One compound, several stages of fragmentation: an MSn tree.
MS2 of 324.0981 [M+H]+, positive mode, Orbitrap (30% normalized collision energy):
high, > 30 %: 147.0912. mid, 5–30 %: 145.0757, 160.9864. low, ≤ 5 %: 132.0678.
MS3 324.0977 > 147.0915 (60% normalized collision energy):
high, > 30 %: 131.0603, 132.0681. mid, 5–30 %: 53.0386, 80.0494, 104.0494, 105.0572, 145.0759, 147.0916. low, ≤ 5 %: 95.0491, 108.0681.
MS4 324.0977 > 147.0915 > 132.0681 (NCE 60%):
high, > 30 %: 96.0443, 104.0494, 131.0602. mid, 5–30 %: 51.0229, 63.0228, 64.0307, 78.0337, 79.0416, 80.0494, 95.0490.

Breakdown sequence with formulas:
C15H16F2N3OS+ -(C6H5F2NOS)-> C9H11N2+ -(CH3)-> C8H8N2+
Question: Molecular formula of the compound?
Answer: C15H15F2N3OS
Question: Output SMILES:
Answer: Cc1ccnc(C(NC(=O)c2ccsc2C(F)F)C2CC2)n1
